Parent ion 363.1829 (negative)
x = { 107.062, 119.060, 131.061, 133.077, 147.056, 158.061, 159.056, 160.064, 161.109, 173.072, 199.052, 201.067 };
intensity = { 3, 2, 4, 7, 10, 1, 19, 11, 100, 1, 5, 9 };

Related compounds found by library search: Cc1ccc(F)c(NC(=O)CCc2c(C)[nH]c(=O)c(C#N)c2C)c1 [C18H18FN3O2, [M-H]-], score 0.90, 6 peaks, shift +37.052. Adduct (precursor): [M-H]-. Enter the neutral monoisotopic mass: 364.1899. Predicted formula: C21H24N4O2. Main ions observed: 201.067 C11H9N2O2-; 199.052 C11H7N2O2-; 161.109 C10H13N2-; 160.064 C9H8N2O-; 159.056 C9H7N2O-; 147.056 C8H7N2O-; 133.077 C8H9N2-; 131.061 C8H7N2-. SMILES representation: Cc1[nH]c(=O)c(C#N)c(C)c1CCC(=O)Nc1cccc(N2CCCC2)c1. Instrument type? Bruker timsTOF Pro 2. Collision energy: 60 eV. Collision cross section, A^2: 186.4.
